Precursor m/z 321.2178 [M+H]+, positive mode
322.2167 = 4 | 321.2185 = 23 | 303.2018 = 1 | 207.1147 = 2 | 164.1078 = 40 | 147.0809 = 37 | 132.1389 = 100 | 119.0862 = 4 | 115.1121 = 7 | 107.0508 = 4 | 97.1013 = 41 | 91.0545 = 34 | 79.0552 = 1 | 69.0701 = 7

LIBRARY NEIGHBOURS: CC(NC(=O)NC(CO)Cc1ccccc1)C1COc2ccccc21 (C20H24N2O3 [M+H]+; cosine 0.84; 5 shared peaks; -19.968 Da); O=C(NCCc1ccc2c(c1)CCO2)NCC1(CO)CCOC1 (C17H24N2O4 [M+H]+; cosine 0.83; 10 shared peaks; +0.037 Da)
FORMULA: C18H28N2O3
PRECURSOR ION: C18H29N2O3+
FRAGMENTS: 164.1078 C10H14NO+; 147.0809 C10H11O+; 132.1389 C7H18NO+; 97.1013 C7H13+; 91.0545 C7H7+
DIAGNOSTIC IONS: 91.0545 = benzyl/tropylium
GROUPS: alcohol; urea; benzene ring
SMILES: CC(NC(=O)NC(CCO)C(C)(C)C)C1COc2ccccc21
INSTRUMENT: Bruker timsTOF Pro 2
COLLISION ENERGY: stepped 20/40/60 eV
CCS: 171.8
